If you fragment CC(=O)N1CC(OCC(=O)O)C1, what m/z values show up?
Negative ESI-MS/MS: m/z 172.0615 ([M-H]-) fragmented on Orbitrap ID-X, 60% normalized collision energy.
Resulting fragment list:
Ion m/z	norm. int.	Ion
41.003	43	C2HO-
41.998	100	CNO-
43.018	19	C2H3O-
44.998	6	CHO2-
52.019	14	C3H2N-
57.034	6	C3H5O-
58.029	91	C2H4NO-
69.034	5	C4H5O-
72.992	9	C2HO3-
75.008	7	C2H3O3-
82.029	4	C4H4NO-
88.019	7
